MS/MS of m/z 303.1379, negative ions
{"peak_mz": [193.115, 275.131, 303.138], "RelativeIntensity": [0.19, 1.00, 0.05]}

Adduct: [M-H]-
Formula: C14H17FN6O
Fragments: 193.115 C11H14FN2-
Smiles: O=C(Cn1cnnn1)Nc1cc(F)ccc1N1CCCCC1
Instrument: Bruker timsTOF Pro 2
Collision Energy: 20 eV
